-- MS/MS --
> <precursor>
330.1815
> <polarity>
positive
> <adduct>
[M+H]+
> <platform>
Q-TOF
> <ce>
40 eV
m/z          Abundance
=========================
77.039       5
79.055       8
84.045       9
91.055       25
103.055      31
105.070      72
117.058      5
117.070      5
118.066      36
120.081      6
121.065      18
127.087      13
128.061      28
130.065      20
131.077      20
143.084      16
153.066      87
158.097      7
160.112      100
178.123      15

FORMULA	C18H23N3O3
NAME	2-methyl-6-phenyl-N-[5-(propan-2-yl)-1,2-oxazol-3-yl]morpholine-4-carboxamide
SMILES	CC1CN(C(=O)Nc2cc(C(C)C)on2)CC(c2ccccc2)O1
